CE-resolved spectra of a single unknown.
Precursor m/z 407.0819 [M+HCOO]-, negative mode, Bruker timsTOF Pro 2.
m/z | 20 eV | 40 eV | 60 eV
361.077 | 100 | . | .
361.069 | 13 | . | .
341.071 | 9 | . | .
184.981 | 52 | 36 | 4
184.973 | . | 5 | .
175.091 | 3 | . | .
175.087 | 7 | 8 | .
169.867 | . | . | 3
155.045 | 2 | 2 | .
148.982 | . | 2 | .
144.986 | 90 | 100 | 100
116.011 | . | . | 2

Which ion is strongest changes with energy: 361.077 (C18H15ClFN2O3-) at the low end, 144.986 (C6H3ClFO-) at the high end.
Annotate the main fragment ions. 361.077 C18H15ClFN2O3-; 184.981 C8H3ClFO2-; 144.986 C6H3ClFO-. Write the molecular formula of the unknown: C18H16ClFN2O3. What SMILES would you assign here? NC(=O)c1cccc2c1CCCN2C(=O)COc1ccc(F)cc1Cl.
